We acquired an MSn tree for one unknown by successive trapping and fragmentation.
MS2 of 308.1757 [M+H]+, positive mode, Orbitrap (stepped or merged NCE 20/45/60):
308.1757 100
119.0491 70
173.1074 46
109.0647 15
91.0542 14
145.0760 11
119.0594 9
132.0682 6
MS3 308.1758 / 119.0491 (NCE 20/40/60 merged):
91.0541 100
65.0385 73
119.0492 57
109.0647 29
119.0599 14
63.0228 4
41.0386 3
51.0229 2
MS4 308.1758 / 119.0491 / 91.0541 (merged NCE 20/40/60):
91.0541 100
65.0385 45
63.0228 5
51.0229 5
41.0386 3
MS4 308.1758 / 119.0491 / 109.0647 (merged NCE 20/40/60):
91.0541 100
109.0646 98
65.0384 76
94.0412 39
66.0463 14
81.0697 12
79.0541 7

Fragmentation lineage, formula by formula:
C19H22N3O+, minus C11H15N3 gives C8H7O+, minus CO gives C7H7+
- Which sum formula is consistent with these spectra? C19H21N3O
- Which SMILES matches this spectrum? CCCn1c(CNC(=O)c2cccc(C)c2)nc2ccccc21
